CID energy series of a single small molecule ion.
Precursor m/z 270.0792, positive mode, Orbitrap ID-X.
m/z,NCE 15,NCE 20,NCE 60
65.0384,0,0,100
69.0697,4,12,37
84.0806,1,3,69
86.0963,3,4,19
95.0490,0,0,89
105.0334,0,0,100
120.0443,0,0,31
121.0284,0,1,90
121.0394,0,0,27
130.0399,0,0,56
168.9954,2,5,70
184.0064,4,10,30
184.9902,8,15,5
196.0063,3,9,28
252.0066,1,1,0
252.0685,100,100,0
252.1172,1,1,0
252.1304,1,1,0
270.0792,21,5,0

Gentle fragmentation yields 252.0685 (C12H14NO3S+) as the main ion, while stronger fragmentation makes 105.0334 (C7H5O+) the main ion.
1. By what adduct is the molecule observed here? [M+H]+
2. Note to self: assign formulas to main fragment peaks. 252.0685 C12H14NO3S+; 196.0063 C8H6NO3S+; 184.9902 C7H5O4S+; 184.0064 C7H6NO3S+; 168.9954 C7H5O3S+; 121.0284 C7H5O2+; 105.0334 C7H5O+; 95.0490 C6H7O+
3. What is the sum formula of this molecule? C12H15NO4S
4. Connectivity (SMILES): O=C(O)c1ccccc1S(=O)(=O)N1CCCCC1
5. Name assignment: 2-(piperidin-1-ylsulfonyl)benzoic acid
